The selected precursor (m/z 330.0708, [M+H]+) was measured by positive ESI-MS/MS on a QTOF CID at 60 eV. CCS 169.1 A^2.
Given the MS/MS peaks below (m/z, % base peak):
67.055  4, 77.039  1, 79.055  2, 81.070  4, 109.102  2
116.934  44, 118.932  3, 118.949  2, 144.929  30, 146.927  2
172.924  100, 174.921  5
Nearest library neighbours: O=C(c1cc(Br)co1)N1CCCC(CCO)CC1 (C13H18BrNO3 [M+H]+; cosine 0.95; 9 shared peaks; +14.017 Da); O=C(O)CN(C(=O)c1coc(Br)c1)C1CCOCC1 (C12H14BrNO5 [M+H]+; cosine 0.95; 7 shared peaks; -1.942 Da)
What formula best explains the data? C14H20BrNO3
What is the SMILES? o1cc(C(=O)NCC2(CCOC)CCCC2)cc1Br
